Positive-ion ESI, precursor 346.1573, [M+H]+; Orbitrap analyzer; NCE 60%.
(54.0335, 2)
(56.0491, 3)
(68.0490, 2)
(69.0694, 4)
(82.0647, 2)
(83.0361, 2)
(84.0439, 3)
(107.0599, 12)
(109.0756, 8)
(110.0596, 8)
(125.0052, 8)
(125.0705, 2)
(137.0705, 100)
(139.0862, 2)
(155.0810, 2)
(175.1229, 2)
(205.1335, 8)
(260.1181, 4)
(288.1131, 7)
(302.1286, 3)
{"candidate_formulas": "C15H21F2N3O4 (0.0 ppm), C9H22F2N7O3P (+3.0 ppm), C18H23N3O2S (-3.1 ppm), C18H20F5N (-4.5 ppm); 28 CHNOPSFCl formulas within 5 ppm", "formula": "C18H23N3O2S", "fragments": "205.1335 C12H17N2O+; 137.0705 C7H9N2O+; 125.0052 C6H5OS+; 109.0756 C6H9N2+; 107.0599 C6H7N2+", "smiles": "Cc1csc(C(=O)NCc2nn(C3CCCC3)c3c2COCC3)c1"}
